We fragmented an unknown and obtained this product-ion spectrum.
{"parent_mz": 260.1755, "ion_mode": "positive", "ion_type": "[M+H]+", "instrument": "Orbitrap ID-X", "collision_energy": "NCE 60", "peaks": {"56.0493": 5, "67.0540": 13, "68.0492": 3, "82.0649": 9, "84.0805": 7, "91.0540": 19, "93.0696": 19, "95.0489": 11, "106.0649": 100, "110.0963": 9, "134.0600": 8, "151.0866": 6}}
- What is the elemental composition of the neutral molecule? C15H21N3O
- Structural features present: amide; secondary amine; pyridine; piperidine; pyrrolidine
- Structure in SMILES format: c1cnccc1CCC(=O)NC1CC2CCC(C1)N2
